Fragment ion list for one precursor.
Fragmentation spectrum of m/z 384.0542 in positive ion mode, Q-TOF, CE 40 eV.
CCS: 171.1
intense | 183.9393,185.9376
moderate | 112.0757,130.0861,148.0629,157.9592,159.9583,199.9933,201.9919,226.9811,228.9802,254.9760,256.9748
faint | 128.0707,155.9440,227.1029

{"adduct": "[M+H]+", "fragments": "254.9760 C9H8BrN2O2+, 226.9811 C8H8BrN2O+, 183.9393 C6H3BrNO+, 157.9592 C5H5BrN+, 155.9440 C5H3BrN+, 148.0629 C8H8N2O+, 130.0861 C6H12NO2+, 112.0757 C6H10NO+", "formula": "C15H18BrN3O4", "smiles": "CN(CC(=O)N1CCC(C(=O)O)CC1)C(=O)c1ccncc1Br", "name": "1-{2-[1-(3-bromopyridin-4-yl)-N-methylformamido]acetyl}piperidine-4-carboxylic acid"}
